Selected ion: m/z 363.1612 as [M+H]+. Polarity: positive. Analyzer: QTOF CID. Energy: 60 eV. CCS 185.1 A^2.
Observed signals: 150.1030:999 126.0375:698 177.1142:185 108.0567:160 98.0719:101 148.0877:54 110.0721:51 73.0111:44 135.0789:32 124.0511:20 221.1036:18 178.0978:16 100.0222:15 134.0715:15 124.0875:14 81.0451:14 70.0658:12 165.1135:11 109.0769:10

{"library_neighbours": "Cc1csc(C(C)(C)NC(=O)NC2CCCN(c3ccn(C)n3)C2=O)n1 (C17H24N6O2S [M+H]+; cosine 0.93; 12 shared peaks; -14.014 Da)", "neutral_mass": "362.1525", "formula": "C16H22N6O2S", "smiles": "Cc1csc(C(C)NC(=O)NC2CCCN(c3ccn(C)n3)C2=O)n1", "name": "3-[1-(4-methyl-1,3-thiazol-2-yl)ethyl]-1-[1-(1-methyl-1H-pyrazol-3-yl)-2-oxopiperidin-3-yl]urea"}
